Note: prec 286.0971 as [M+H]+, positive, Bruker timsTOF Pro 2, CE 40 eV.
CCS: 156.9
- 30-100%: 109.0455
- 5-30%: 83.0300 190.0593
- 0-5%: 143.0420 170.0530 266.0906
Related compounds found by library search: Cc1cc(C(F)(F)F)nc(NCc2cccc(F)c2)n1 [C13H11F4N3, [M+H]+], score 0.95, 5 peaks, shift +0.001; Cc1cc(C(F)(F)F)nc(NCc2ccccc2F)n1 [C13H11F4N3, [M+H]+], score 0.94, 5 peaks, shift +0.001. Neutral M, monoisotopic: 285.0889. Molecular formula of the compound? C13H11F4N3. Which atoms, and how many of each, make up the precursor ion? C13H12F4N3+. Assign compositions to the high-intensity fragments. 266.0906 C13H11F3N3+; 190.0593 C7H7F3N3+; 109.0455 C7H6F+. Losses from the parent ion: FH (hydrogen fluoride) to 266.0906. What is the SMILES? c1cc(F)ccc1CNc1nc(C)cc(C(F)(F)F)n1.
